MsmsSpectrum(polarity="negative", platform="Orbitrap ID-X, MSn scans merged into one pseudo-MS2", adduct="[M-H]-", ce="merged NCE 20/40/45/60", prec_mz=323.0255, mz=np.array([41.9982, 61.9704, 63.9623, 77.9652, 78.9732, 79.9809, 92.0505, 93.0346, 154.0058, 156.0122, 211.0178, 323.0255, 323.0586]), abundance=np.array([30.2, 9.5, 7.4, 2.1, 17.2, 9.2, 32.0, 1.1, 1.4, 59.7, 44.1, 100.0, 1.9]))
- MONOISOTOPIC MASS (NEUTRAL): 324.0335
- Molecular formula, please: C14H13ClN2O3S
- How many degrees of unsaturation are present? 9
- SMILES: NS(=O)(=O)c1ccc(CNC(=O)c2ccccc2Cl)cc1
- Best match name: 2-chloro-N-(4-sulfamoylbenzyl)benzamide
